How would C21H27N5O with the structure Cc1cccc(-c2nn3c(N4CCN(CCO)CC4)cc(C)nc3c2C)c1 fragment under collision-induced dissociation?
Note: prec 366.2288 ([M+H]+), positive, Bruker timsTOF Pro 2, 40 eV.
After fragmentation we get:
strong (>30%): 162.103 238.135 249.171 279.161 366.230
medium (5-30%): 121.077 179.118 188.118 265.146 305.177
weak (<5%): 88.076 114.092 135.092 136.089 164.119 212.119 251.135 252.150 262.134 264.141
